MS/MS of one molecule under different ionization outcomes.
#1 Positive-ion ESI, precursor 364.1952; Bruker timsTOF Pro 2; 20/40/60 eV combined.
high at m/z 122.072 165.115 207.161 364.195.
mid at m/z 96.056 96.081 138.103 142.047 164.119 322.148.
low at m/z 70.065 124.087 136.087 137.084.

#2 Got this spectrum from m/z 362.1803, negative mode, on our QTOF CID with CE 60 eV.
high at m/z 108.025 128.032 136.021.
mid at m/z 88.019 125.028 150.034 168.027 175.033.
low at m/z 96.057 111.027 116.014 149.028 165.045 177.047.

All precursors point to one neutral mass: 363.1879 from 364.1952 as [M+H]+; 363.1876 from 362.1803 as [M-H]-.
Anyone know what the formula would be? C18H23F2N5O
Give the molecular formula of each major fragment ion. from the [M+H]+ precursor, 322.148 C15H18F2N5O+; 142.047 C7H6F2N+; 124.087 C6H10N3+; 96.081 C6H10N+; 96.056 C4H6N3+
SMILES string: CC(C)n1cnnc1C1CCCN(CC(=O)Nc2cc(F)ccc2F)C1
